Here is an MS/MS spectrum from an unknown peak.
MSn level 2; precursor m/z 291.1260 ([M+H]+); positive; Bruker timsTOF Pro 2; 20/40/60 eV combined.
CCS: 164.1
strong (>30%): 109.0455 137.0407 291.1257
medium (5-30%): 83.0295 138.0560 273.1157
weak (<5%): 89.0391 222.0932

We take [M+H]+, so the intact neutral weighs 291.1260 - 1.0073 = 290.1187 Da.
Taking C14H15FN4O2 from the 30 candidates at 10 ppm (+2.8 ppm error, RDBE 9).
Peak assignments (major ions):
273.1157 C14H14FN4O+, loss of water (H2O)
137.0407 C8H6FO+, loss of C6H10N4O
109.0455 C7H6F+, loss of C7H10N4O2; fluorobenzyl
Suggested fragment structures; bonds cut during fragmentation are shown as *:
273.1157 *CCC(NC(=O)c1cccc(C)c1F)C(*)c1ncn[nH]1
137.0407 *C(=O)c1cccc(C)c1F
109.0455 *c1cccc(C)c1F
Identified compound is 2-fluoro-3-methyl-N-[(2R,3S)-2-(1H-1,2,4-triazol-5-yl)oxolan-3-yl]benzamide; C14H15FN4O2; Cc1cccc(C(=O)NC2CCOC2c2ncn[nH]2)c1F
